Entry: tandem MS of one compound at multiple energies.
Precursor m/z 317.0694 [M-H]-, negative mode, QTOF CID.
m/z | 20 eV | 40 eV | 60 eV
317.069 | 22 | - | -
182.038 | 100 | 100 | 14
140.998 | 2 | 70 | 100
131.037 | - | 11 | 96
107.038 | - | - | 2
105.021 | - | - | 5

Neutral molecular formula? C16H15ClN2O3
Structure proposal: Cc1cc(=O)c(C(=O)N2CC(C)Oc3c(Cl)cccc32)c[nH]1
Give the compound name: 5-(8-chloro-2-methyl-3,4-dihydro-2H-1,4-benzoxazine-4-carbonyl)-2-methyl-1,4-dihydropyridin-4-one
